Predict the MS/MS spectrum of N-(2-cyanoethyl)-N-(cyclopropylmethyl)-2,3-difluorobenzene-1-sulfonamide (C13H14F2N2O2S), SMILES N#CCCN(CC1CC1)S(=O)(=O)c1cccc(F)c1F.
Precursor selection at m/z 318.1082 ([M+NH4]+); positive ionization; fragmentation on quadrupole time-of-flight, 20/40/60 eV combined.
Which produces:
- 30-100%: 301.0817 [C13H15F2N2O2S+]; 247.0347 [C9H9F2N2O2S+]; 206.0089 [C7H6F2NO2S+]; 176.9818 [C6H3F2O2S+]; 113.0200 [C6H3F2+]; 108.0811 [C7H10N+]
- 5-30%: 318.1050; 259.0341; 141.0259; 96.0811 [C6H10N+]
- 0-5%: 133.0077; 82.0660 [C5H8N+]
